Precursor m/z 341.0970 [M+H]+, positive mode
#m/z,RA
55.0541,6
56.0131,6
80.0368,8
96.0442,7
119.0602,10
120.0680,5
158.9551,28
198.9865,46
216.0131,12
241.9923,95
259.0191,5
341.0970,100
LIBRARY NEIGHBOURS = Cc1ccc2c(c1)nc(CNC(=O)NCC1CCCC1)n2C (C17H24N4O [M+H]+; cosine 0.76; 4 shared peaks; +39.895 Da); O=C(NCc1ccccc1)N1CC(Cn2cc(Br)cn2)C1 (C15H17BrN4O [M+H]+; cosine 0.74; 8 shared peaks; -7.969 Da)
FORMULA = C14H21BrN4O
SMILES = O=C(NC1CCCCC1)N1CC(Cn2cc(Br)cn2)C1
INSTRUMENT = Orbitrap ID-X, MSn scans merged into one pseudo-MS2
COLLISION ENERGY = stepped or merged NCE 20/40/45/60
